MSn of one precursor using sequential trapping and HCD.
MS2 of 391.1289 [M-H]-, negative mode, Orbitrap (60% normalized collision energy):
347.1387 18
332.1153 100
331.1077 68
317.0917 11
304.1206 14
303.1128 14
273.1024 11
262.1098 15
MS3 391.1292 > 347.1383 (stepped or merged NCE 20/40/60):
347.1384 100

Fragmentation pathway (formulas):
C22H19N2O5- -(CO2)-> C21H19N2O3-
Formula: C22H20N2O5
Class: Alkaloids and derivatives / Camptothecins
Smiles: CCc1c2c(nc3ccc(O)cc13)-c1cc3c(c(=O)n1C2)COC(=O)C3(O)CC
Name: 7-Ethyl-10-hydroxycamptothecin
